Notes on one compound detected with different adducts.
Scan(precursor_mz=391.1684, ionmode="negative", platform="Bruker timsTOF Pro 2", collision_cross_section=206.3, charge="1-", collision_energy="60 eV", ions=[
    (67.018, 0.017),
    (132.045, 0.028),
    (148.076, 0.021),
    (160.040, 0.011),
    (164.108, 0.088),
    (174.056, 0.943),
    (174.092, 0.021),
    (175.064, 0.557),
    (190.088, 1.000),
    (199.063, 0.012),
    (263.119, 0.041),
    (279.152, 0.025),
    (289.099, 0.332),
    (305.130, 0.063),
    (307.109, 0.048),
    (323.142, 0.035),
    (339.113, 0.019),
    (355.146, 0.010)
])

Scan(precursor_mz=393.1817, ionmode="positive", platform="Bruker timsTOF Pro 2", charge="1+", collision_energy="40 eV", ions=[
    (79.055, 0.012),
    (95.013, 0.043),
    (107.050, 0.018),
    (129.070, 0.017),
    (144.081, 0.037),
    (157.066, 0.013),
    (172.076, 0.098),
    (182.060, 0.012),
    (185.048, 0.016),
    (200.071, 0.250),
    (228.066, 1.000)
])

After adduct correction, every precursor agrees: 392.1757 from 391.1684 as [M-H]-, 392.1744 from 393.1817 as [M+H]+.
FORMULA	C23H24N2O4
FRAGMENTS	from the [M-H]- precursor, 289.099 C18H13N2O2-, 190.088 C11H12NO2-, 175.064 C10H9NO2-, 174.056 C10H8NO2-, 164.108 C10H14NO-
SMILES	Cc1ccc(C(=O)Nc2cc(C(C)(C)C)ccc2O)cc1NC(=O)c1ccco1
